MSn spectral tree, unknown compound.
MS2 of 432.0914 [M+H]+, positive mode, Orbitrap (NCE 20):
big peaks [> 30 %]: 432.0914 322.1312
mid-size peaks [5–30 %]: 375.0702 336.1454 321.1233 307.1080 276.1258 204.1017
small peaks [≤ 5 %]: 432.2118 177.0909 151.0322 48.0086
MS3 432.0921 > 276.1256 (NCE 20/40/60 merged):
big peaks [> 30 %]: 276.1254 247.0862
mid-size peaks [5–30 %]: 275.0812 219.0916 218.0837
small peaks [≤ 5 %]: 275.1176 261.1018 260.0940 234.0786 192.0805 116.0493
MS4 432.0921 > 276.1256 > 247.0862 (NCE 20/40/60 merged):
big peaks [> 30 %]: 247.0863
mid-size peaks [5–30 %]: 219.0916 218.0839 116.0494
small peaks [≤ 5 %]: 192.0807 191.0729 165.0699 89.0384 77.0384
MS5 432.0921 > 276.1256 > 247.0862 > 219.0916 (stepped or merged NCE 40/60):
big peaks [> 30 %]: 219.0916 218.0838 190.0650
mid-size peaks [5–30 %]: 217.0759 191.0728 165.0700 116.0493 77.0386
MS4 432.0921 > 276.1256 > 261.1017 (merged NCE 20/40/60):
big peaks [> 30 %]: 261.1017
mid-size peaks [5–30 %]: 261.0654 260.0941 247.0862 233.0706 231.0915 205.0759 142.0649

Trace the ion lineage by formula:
C20H23BrN3O3+ -(C2H7BrNO2)-> C18H16N2O+ -(C2H5)-> C16H11N2O+ -(CO)-> C15H11N2+
C20H23BrN3O3+ -(C2H7BrNO2)-> C18H16N2O+ -(CH3)-> C17H13N2O+
Formula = C20H22BrN3O3
Smiles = CNC(=O)N1N=C(c2ccc(Br)cc2)c2cc(OC)c(OC)cc2CC1C
Name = (R)-1-(4-Bromophenyl)-7,8-dimethoxy-N,4-dimethyl-4,5-dihydro-3H-benzo[d][1,2]diazepine-3-carboxamide
